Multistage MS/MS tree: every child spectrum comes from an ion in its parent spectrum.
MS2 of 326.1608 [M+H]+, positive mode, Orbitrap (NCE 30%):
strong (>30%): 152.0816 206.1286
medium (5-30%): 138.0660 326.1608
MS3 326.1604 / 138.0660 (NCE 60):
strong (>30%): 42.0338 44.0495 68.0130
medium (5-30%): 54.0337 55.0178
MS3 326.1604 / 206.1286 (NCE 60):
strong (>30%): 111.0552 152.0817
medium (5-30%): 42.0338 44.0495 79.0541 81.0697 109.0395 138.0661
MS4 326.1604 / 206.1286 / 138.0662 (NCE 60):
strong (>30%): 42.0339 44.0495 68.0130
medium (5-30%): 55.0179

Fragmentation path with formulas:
C17H20N5O2+, minus C11H12N2O gives C6H8N3O+
C17H20N5O2+, minus C6H4N2O gives C11H16N3O+, minus C5H8 gives C6H8N3O+
Give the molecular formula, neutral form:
C17H19N5O2
Deduced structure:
c1(OC)cc(N2CCCC(COc3cc(C#N)ccn3)C2)ncn1
Known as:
2-{[1-(6-methoxypyrimidin-4-yl)piperidin-3-yl]methoxy}pyridine-4-carbonitrile
